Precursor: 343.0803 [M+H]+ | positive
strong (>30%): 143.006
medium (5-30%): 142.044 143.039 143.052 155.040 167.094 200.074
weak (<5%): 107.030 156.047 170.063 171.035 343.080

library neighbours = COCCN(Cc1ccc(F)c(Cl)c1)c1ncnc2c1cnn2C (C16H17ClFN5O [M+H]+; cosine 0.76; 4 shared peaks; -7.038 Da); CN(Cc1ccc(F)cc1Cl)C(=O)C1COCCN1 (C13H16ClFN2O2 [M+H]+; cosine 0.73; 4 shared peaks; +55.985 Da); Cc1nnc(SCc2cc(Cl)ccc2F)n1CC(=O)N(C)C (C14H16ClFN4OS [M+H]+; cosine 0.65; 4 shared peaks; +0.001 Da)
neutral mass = 342.0717
formula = C14H16ClFN4OS
name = 4-(5-{[(2-chloro-6-fluorophenyl)methyl]sulfanyl}-4-methyl-4H-1,2,4-triazol-3-yl)morpholine
smiles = O1CCN(c2nnc(SCc3c(F)cccc3Cl)n2C)CC1
instrument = Bruker timsTOF Pro 2
collision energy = 40 eV
ccs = 172.5
